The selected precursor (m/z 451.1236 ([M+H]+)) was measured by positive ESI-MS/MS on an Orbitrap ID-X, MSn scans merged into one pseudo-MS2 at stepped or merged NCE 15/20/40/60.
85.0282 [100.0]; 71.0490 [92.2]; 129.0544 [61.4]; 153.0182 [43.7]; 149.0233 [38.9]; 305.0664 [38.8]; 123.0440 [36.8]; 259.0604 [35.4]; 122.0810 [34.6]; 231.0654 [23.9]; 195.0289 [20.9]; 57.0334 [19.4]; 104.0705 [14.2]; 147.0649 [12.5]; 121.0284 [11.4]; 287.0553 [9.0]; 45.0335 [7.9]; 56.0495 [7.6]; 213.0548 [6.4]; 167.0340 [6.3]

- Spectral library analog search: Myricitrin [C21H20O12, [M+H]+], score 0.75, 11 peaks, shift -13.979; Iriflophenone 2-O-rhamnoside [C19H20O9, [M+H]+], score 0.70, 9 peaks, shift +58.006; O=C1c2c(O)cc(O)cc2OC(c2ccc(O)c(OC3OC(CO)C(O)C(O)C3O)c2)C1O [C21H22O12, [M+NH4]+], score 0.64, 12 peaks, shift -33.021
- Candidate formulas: C21H22O11 (+0.2 ppm), C15H23FN6O5S2 (+1.7 ppm), C19H25Cl2F5O2 (+2.5 ppm), C14H24F6O7S (+3.6 ppm); 162 CHNOPSFCl formulas within 5 ppm
- Give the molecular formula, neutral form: C21H22O11
- For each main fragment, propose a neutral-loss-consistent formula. 305.0664 C15H13O7+, 259.0604 C14H11O5+, 153.0182 C7H5O4+, 149.0233 C8H5O3+, 129.0544 C6H9O3+, 123.0440 C7H7O2+, 85.0282 C4H5O2+, 71.0490 C4H7O+
- Observed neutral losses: C6H10O4 (an anhydro-deoxyhexose) to 305.0664
- What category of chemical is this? Phenylpropanoids and polyketides > Flavonoids > Flavonoid glycosides
- Biosynthetic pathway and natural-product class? Shikimates and Phenylpropanoids > Flavonoids > Dihydroflavonols
- What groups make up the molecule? ketone; phenol; alcohol; glycoside; benzene ring
- Enter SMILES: CC1OC(OC2C(=O)c3c(O)cc(O)cc3OC2c2ccc(O)c(O)c2)C(O)C(O)C1O
- Common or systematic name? Astilbin
- Name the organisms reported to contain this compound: Smilax glabra, Vitis vinifera, Hypericum perforatum, Engelhardia roxburghiana, among others
